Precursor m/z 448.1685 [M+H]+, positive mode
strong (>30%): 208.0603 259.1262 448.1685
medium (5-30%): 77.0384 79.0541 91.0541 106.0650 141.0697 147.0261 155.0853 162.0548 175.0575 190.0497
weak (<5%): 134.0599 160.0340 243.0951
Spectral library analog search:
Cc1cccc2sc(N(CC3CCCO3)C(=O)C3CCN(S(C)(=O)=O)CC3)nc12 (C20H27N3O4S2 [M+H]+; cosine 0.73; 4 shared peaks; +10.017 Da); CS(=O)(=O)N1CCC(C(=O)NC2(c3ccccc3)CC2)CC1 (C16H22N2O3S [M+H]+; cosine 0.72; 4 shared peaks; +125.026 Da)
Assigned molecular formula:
C25H25N3O3S
MS2 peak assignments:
259.1262 C15H19N2S+, 190.0497 C10H8NO3+, 91.0541 C7H7+
In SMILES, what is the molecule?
CCc1sc(NC(=O)c2cc3c([nH]c2=O)CCCC3=O)nc1-c1ccc2c(c1)CCCC2
Which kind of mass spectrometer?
Orbitrap ID-X, MSn scans merged into one pseudo-MS2
CE:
NCE 20/40/45/60 merged
